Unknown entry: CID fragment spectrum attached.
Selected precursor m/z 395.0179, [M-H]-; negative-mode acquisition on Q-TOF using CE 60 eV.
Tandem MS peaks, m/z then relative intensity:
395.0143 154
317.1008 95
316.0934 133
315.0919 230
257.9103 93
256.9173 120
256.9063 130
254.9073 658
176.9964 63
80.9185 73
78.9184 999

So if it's [M-H]-, the molecule itself is 395.0179 + 1.0073 = 396.0252 Da.
Allowing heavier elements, C17H18BrClN2O2 fits at +2.9 ppm (RDBE 9).
My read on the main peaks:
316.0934 C17H17ClN2O2-, loss of a bromine radical (Br)
254.9073 C9H3BrClNO-, loss of C8H14NO
176.9964 C9H4ClNO-, loss of C8H13BrNO
78.9184 Br-, loss of C17H17ClN2O2; bromide
Each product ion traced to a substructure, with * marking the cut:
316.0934 *c1cc(Cl)c2[nH]cc(C(=O)N3CCCC(C)CC3)c(=O)c2c1
254.9073 *c1c[nH]c2c(Cl)cc(Br)cc2c1=O
176.9964 *c1cc(Cl)c2[nH]cc(*)c(=O)c2c1
Our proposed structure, CC1CCCN(C(=O)c2c[nH]c3c(Cl)cc(Br)cc3c2=O)CC1, matches the formula C17H18BrClN2O2.
